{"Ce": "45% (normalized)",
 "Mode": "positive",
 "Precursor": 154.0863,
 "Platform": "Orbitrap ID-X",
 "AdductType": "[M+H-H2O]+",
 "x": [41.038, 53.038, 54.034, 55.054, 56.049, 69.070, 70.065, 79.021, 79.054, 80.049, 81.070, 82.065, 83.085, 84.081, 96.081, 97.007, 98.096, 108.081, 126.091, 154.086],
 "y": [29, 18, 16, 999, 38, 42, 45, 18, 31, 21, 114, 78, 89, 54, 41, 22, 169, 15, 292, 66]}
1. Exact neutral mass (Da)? 171.0895
2. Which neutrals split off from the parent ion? CO (carbon monoxide) to 126.091
3. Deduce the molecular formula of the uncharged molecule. C8H13NO3
4. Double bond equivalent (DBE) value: 3
5. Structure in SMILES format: C1(CC(=O)O)CCCCNC1=O
6. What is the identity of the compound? 2-(2-oxoazepan-3-yl)acetic acid
